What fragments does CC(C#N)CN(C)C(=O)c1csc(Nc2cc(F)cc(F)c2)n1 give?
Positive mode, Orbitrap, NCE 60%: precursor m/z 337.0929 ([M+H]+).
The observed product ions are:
strong (>30%): 71.990 140.031 169.987 170.995 184.003 187.997 211.014 257.019
medium (5-30%): 44.979 126.015 128.031 131.030 141.026 144.992 160.003 202.013
weak (<5%): 68.049 111.024 152.031 153.038
